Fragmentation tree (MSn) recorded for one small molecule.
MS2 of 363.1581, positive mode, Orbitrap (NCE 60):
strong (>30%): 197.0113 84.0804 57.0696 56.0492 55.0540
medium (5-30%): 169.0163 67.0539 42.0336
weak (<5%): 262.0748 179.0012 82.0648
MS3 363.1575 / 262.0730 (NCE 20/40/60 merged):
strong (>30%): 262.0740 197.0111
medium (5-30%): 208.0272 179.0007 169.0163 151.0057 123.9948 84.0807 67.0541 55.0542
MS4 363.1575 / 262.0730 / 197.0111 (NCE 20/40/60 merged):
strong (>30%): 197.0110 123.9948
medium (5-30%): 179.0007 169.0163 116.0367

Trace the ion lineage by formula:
C18H24ClN4O2+, minus C5H11NO gives C13H13ClN3O+
- Adduct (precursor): [M+H]+
- Suggest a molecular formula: C18H23ClN4O2
- Compound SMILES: CC(C)CC(=O)N1CCC(NC(=O)c2cc3cc(Cl)ccn3n2)CC1
